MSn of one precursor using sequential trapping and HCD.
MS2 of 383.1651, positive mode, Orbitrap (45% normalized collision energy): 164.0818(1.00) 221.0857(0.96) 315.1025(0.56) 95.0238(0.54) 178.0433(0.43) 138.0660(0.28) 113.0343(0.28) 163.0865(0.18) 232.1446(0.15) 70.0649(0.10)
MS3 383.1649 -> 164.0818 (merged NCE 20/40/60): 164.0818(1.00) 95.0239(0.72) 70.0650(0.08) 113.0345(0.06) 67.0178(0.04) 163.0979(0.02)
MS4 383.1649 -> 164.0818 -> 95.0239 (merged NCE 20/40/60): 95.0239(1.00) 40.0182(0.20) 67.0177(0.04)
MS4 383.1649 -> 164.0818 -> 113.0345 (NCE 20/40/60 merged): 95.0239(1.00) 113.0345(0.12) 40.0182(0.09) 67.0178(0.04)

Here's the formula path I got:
C19H23N6OS+ -(C11H13N3S)-> C8H10N3O+ -(C4H7N)-> C4H3N2O+
Adduct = [M+H]+
Formula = C19H22N6OS
Smiles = N1(C(=O)c2ccnn2C2CCCC2)CCN(c2ncnc3ccsc23)CC1
Name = 1-(1-cyclopentyl-1H-pyrazole-5-carbonyl)-4-{thieno[3,2-d]pyrimidin-4-yl}piperazine
